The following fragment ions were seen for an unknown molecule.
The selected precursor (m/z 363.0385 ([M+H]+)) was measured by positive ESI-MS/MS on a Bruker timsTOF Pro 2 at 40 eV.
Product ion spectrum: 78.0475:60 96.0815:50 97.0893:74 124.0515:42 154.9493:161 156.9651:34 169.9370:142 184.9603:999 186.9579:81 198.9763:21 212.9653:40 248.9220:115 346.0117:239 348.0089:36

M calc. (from [M+H]+): 363.0385 - 1.0073 = 362.0312 Da
Allowing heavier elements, C13H19BrN2O3S fits at +3.4 ppm (RDBE 5).
Candidate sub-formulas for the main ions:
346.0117 C13H17BrNO3S+, loss of ammonia (H3N)
248.9220 C7H6BrO3S+, loss of C6H14N2
184.9603 C7H6BrO+, loss of C6H14N2O2S
169.9370 C6H3BrO+, loss of C7H17N2O2S
154.9493 C6H4Br+, loss of C7H16N2O3S
97.0893 C6H11N+, loss of C7H9BrNO3S
78.0475 C6H6+, loss of C7H14BrN2O3S
This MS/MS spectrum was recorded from COc1ccc(Br)c(S(=O)(=O)N2CCC(CN)CC2)c1, which has the formula C13H19BrN2O3S.
